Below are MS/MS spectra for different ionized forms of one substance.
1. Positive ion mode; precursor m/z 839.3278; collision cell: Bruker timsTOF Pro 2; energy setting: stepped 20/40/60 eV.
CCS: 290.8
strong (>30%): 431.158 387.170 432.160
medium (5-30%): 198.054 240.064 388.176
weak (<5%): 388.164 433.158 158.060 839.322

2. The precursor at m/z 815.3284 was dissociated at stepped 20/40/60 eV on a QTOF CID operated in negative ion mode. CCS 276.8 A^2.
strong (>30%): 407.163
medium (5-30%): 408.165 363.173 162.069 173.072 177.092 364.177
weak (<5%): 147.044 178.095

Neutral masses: 408.1693 from 839.3278 as [2M+Na]+; 408.1678 from 815.3284 as [2M-H]-.
{"formula": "C23H24N2O5", "fragments": "from the [2M+Na]+ precursor, 431.158 C23H24N2NaO5+; 240.064 C14H10NO3+; 198.054 C12H8NO2+; 158.060 C10H8NO+", "smiles": "COc1cc2c(cc1OC)C(CC(=O)O)N(C(=O)c1cn(C)c3ccccc13)CC2"}
